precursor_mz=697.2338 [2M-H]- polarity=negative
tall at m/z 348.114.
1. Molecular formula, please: C15H19N5O3S
2. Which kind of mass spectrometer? Bruker timsTOF Pro 2
3. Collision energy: 20 eV
4. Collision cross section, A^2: 248.8
